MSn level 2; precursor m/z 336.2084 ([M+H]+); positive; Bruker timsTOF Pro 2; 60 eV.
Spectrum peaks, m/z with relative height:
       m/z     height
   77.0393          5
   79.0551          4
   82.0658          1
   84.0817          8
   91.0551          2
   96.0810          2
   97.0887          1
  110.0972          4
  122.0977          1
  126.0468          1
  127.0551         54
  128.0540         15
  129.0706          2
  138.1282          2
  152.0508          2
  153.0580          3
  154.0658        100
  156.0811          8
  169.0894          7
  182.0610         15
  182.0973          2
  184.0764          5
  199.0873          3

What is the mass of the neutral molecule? 335.1998
Any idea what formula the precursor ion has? C21H26N3O+
Q: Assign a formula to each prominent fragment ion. 184.0764 C12H10NO+, 182.0610 C12H8NO+, 156.0811 C11H10N+, 154.0658 C11H8N+, 110.0972 C7H12N+, 84.0817 C5H10N+, 79.0551 C6H7+, 77.0393 C6H5+
m/z 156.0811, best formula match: C11H10N+
Name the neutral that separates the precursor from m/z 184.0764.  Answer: C9H16N2
Structurally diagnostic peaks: 77.0393 = phenyl
Which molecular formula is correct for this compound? C21H25N3O
Ring/double-bond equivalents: 11
Does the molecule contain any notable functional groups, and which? amide; tertiary amine; benzene ring; pyridine; pyrrolidine
Molecular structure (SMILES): CN1CCCC1C1CCCN1C(=O)c1cncc(-c2ccccc2)c1
